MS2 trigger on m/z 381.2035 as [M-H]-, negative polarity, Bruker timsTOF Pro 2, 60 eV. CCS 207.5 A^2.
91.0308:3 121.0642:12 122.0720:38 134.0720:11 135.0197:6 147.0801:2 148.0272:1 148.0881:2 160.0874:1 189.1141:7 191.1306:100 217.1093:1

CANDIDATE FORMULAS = C20H26N6O2 (-2.5 ppm), C12H27FN8O5 (+5.1 ppm), C22H32F2OS (-8.9 ppm); 54 CHNOPSFCl formulas within 10 ppm
FORMULA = C20H26N6O2
FRAGMENTS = 191.1306 C10H15N4-, 134.0720 C7H8N3-, 122.0720 C6H8N3-
SMILES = O=C(c1c[nH]c(C(=O)N2CCCC2)c1)N1CCCC(c2n[nH]c(C3CC3)n2)C1
